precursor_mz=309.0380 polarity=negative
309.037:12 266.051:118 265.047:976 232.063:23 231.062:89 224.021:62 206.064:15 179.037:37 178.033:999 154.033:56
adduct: [M-H]-
neutral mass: 310.0446
formula: C13H14N2O3S2
fragments: 265.047 C12H13N2OS2-; 154.033 C7H8NOS-
smiles: CCc1ccc(C(=O)NCCc2nc(C(=O)O)cs2)s1
instrument: Bruker timsTOF Pro 2
collision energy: 20 eV
ccs: 195.9
